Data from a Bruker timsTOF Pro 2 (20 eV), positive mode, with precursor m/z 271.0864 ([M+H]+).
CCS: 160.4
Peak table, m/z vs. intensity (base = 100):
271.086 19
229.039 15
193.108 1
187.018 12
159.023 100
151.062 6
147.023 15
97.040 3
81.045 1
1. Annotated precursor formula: C10H15N4O3S+
2. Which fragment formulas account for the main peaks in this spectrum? 229.039 C7H9N4O3S+, 159.023 C5H7N2O2S+, 151.062 C6H7N4O+, 147.023 C4H7N2O2S+
3. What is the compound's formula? C10H14N4O3S
4. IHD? 6
5. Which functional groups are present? imidazole
6. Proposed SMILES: CC(C)c1noc(Cn2ccnc2S(C)(=O)=O)n1
